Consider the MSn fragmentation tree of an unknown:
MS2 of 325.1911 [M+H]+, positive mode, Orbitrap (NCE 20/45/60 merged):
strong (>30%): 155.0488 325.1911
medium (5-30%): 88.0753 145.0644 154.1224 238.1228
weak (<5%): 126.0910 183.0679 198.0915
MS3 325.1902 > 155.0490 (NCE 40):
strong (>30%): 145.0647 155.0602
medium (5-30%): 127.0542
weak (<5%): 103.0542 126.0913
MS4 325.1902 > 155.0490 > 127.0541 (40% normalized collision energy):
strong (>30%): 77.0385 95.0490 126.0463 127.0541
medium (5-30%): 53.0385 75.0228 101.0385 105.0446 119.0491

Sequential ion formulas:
C20H25N2O2+ -(C9H18N2O)-> C11H7O+ -(CO)-> C10H7+
Formula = C20H24N2O2
Smiles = C1(CNC(=O)c2cccc3ccccc23)(N2CCOCC2)CCC1
